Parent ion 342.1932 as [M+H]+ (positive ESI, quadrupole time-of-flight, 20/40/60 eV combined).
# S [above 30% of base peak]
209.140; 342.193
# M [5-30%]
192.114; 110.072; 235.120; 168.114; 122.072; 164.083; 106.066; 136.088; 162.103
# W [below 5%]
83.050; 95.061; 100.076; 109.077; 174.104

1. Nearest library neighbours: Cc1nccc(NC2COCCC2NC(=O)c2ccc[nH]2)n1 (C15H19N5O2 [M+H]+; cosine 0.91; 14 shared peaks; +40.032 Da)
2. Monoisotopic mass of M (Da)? 341.1852
3. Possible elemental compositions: C18H23N5O2 (+2.2 ppm), C17H27NO6 (+6.1 ppm), C11H28FN7S2 (+8.1 ppm), C13H21F2N9 (-8.4 ppm); 32 CHNOPSFCl formulas within 10 ppm
4. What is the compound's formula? C18H23N5O2
5. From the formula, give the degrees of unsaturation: 10
6. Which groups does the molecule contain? amide, pyrimidine
7. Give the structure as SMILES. Cc1nccc(NC2COCCC2NC(=O)c2[nH]ccc2C2CC2)n1
